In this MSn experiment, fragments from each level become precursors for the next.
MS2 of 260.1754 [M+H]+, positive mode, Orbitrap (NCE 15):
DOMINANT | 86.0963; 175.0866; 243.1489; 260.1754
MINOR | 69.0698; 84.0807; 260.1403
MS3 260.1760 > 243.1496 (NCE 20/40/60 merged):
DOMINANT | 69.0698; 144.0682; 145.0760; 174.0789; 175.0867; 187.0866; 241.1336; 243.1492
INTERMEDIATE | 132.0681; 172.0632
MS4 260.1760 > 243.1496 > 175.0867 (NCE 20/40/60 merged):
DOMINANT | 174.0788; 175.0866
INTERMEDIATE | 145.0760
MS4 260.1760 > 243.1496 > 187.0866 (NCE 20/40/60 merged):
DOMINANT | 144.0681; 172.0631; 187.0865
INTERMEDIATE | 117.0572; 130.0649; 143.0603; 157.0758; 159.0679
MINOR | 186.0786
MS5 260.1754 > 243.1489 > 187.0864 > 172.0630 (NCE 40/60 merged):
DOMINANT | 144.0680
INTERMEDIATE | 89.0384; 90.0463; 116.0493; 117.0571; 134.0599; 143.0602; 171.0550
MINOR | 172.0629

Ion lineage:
C15H22N3O+ -(H3N)-> C15H19N2O+ -(C5H8)-> C10H11N2O+
C15H22N3O+ -(H3N)-> C15H19N2O+ -(C4H8)-> C11H11N2O+ -(CH3)-> C10H8N2O+
1. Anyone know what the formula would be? C15H21N3O
2. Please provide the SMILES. c1ccc2cc(OC)cc(NC(C)CCCN)c2n1
3. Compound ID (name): Primaquine
